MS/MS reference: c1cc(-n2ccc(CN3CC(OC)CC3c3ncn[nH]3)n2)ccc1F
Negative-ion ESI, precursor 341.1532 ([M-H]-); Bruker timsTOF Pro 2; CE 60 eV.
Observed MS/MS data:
peaks <- data.frame(mass_to_charge = c(81.0337, 94.0412, 106.0430, 107.0483, 110.0415, 118.0395, 118.0416, 120.0420, 120.0549, 122.0365, 133.0532, 133.0619, 133.0653, 134.0428, 161.0526),
  I = c(45, 20, 3, 3, 100, 8, 8, 3, 5, 5, 16, 5, 4, 5, 27),
  annotation = c("C5H5O-", "C4H4N3-", NA, NA, NA, "C6H4N3-", NA, NA, NA, "C5H4N3O-", NA, NA, NA, NA, "C9H6FN2-"))
Collision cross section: 189.2
